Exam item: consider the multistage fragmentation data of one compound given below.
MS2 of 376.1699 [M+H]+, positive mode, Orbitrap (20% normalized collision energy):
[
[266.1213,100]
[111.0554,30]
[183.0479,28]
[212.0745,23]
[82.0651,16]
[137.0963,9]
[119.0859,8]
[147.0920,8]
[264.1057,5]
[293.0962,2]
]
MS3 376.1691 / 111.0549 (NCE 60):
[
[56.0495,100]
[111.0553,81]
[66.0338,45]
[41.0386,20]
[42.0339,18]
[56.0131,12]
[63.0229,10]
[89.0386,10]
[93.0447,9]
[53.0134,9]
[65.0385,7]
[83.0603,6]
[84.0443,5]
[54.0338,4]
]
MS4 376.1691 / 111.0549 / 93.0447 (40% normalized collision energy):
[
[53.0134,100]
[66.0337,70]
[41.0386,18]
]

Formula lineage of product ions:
C19H26N3O3S+, minus C14H19NO2S gives C5H7N2O+, minus H2O gives C5H5N2+
- Empirical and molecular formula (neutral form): C19H25N3O3S
- Structure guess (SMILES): Cc1cnc(OC2CCN(S(=O)(=O)c3c(C)cc(C)cc3C)CC2)nc1
